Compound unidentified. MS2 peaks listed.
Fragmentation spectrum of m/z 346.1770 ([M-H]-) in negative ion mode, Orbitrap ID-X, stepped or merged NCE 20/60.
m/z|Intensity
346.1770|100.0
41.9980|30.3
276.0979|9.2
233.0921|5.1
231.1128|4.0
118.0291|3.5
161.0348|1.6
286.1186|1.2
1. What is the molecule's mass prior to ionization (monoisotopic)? 347.1845
2. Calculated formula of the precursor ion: C18H24N3O4-
3. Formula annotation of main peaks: 276.0979 C13H14N3O4-; 233.0921 C12H13N2O3-; 231.1128 C13H15N2O2-; 41.9980 CNO-
4. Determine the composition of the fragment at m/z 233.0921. C12H13N2O3-
5. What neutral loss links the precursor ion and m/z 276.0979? C5H10
6. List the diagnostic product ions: 41.9980 = cyanate
7. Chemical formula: C18H25N3O4
8. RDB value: 8
9. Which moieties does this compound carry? amide, methoxy, benzene ring, pyrimidine
10. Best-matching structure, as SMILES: CCCCCn1c(=O)[nH]c2cc(C(=O)NCCCOC)ccc2c1=O
